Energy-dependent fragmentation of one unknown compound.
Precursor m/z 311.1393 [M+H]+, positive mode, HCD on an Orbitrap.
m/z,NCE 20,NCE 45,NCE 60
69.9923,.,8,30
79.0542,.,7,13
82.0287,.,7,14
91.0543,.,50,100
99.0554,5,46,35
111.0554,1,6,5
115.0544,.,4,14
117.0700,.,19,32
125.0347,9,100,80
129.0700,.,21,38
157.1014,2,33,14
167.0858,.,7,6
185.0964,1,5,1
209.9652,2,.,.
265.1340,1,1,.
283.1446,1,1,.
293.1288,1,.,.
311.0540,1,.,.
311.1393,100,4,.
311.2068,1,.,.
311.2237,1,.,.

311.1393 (C18H19N2O3+) is most intense at low collision energy but is overtaken by 91.0543 (C7H7+) at high collision energy.
Main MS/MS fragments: 157.1014 C12H13+, 129.0700 C10H9+, 125.0347 C5H5N2O2+, 117.0700 C9H9+, 115.0544 C9H7+, 99.0554 C4H7N2O+, 91.0543 C7H7+, 82.0287 C4H4NO+
Which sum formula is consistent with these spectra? C18H18N2O3
SMILES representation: C12CC(c3ccccc3)CCC1C(=O)N(c1cc(C)on1)C2=O
